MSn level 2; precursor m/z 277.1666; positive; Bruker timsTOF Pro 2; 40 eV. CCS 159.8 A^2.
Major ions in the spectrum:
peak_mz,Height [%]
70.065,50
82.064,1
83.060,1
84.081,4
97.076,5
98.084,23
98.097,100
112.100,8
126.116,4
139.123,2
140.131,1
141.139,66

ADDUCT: [M+H]+
CANDIDATE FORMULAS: C14H20N4O2 (+2.5 ppm), C12H25N2O3P (-3.5 ppm), C13H24O6 (+7.4 ppm); 9 CHNOPSFCl formulas within 10 ppm
FORMULA: C14H20N4O2
PRECURSOR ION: C14H21N4O2+
RDBE: 7
GROUPS: tertiary amine; piperazine; furan
SMILES: C1CN(Cc2nc(-c3ccco3)no2)CCN1CCC
